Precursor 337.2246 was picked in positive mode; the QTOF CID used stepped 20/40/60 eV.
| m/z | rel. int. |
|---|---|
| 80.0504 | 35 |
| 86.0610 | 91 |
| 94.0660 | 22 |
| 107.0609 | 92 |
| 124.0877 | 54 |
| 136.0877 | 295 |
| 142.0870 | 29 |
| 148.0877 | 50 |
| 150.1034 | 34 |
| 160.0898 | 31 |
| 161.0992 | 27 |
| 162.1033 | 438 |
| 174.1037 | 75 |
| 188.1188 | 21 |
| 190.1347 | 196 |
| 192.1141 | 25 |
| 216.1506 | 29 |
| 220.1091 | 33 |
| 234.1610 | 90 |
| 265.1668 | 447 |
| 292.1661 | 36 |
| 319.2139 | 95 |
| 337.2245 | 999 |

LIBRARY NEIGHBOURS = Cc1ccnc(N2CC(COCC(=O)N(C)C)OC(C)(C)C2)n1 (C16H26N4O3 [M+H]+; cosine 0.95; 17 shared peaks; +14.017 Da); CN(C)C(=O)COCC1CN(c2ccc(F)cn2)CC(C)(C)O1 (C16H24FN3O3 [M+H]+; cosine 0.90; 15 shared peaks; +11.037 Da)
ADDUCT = [M+H]+
FORMULA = C17H28N4O3
FRAGMENTS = 319.2139 C17H27N4O2+; 265.1668 C13H21N4O2+; 234.1610 C13H20N3O+; 190.1347 C11H16N3+; 162.1033 C9H12N3+; 136.0877 C7H10N3+; 107.0609 C6H7N2+; 86.0610 C4H8NO+
NEUTRAL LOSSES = H2O (water) to 319.2139
SMILES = Cc1cnc(N2CC(COCC(=O)N(C)C)OC(C)(C)C2)nc1C
